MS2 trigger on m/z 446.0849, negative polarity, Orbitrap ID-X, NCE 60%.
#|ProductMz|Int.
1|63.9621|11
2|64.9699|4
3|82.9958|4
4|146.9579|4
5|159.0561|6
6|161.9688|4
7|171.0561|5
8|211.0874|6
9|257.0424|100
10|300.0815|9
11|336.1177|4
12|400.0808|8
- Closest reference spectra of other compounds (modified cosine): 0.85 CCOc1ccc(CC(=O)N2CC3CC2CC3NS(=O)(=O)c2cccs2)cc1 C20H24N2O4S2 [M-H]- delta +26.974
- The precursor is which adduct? [M+HCOO]-
- Candidate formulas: C19H19N3O3S2 (-0.2 ppm), C16H23ClF3NOS2 (+1.3 ppm), C17H20ClNO8 (-2.6 ppm), C13H17Cl2N9O2 (-3.8 ppm); 92 CHNOPSFCl formulas within 5 ppm
- So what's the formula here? C19H19N3O3S2
- Top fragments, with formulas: 400.0808 C19H18N3O3S2-, 300.0815 C15H14N3O2S-, 257.0424 C10H13N2O2S2-, 211.0874 C13H11N2O-, 171.0561 C10H7N2O-, 161.9688 C4H4NO2S2-, 159.0561 C9H7N2O-, 63.9621 O2S-
- Molecular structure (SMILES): s1cccc1S(=O)(=O)NC1CC2CC1CN2C(=O)c1ccc2cc[nH]c2c1
